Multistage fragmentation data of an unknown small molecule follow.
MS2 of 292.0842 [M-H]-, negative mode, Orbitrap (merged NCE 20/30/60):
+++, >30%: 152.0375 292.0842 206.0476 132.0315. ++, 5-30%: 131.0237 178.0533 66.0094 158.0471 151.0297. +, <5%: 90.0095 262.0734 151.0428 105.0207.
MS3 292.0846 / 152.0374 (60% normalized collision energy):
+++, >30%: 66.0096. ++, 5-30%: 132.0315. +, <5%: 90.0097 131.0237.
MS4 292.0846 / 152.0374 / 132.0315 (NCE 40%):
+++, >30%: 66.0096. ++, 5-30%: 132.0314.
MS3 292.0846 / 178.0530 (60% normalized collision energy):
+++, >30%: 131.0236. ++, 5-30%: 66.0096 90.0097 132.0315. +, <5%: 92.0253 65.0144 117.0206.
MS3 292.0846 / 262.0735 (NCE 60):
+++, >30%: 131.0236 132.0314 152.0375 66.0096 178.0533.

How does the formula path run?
C12H11FN5O3-, minus C7H8O3 gives C5H3FN5-, minus FH gives C5H2N5-
C12H11FN5O3-, minus C5H6O3 gives C7H5FN5-
C12H11FN5O3-, minus CH2O gives C11H9FN5O2-
Formula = C12H12FN5O3
Smiles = C#CC1(CO)OC(n2cnc3c(N)nc(F)nc32)CC1O
Name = Islatravir
